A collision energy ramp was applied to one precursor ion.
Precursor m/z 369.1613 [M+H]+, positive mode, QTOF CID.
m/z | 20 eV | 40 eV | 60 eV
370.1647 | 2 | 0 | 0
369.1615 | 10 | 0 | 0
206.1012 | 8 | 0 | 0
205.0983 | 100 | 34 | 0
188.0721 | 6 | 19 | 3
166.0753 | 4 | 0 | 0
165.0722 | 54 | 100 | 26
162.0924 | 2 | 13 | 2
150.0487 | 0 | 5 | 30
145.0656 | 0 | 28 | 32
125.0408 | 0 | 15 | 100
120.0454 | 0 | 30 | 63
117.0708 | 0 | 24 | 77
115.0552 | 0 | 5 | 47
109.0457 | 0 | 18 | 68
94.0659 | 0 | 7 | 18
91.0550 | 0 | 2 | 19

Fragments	165.0722 C10H10FO+, 150.0487 C9H7FO+, 125.0408 C7H6FO+, 109.0457 C7H6F+
Formula	C21H21FN2O3
Smiles	O=C(NC1CCCOc2c(F)cccc21)c1ccc(NC(=O)C2CC2)cc1
